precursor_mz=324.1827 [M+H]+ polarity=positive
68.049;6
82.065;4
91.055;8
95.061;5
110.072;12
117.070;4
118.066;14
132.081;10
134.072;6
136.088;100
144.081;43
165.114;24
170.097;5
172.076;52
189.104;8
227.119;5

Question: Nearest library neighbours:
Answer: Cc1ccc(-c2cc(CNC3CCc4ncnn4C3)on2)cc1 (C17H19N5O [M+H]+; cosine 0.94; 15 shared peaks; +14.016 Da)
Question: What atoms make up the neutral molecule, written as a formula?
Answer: C18H21N5O
Question: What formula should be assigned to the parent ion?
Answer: C18H22N5O+
Question: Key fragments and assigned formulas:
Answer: 172.076 C11H10NO+, 144.081 C10H10N+, 136.088 C7H10N3+
Question: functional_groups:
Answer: secondary amine; benzene ring
Question: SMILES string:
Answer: Cc1ccc(-c2cc(CNC3CCc4nc(C)nn4C3)on2)cc1
Question: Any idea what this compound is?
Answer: 2-methyl-N-{[3-(4-methylphenyl)-1,2-oxazol-5-yl]methyl}-5H,6H,7H,8H-[1,2,4]triazolo[1,5-a]pyridin-6-amine
Question: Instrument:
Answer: Bruker timsTOF Pro 2
Question: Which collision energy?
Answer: 40 eV
Question: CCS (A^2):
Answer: 177.1
